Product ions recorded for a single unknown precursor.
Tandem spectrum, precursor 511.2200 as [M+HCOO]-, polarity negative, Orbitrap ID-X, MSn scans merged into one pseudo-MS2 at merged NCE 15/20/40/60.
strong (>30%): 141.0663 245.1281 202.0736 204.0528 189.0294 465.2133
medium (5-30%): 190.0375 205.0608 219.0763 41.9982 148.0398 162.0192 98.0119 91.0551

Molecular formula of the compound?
C25H30N4O5
Is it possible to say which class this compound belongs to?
Organic acids and derivatives > Carboxylic acids and derivatives > Amino acids, peptides, and analogues
Which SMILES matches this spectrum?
COc1cc2ncn(CC(=O)NC(C(=O)NCCc3ccccc3)C(C)C)c(=O)c2cc1OC
